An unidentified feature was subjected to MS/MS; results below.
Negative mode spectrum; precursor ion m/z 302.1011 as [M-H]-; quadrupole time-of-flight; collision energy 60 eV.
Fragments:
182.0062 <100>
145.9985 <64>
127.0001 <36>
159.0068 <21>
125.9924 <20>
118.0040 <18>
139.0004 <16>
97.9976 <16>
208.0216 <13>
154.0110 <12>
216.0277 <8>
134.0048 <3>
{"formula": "C14H16F3NO3", "smiles": "CN(CC1CCCCO1)C(=O)c1cc(F)c(F)c(O)c1F"}
